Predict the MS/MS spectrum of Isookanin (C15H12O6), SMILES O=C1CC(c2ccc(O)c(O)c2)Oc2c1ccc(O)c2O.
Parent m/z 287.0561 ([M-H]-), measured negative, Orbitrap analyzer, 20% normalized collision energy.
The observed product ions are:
135.0445|57(C8H7O2-) 151.0030|50(C7H3O4-) 169.0135|48 269.0447|15(C15H9O5-) 287.0554|100(C15H11O6-)
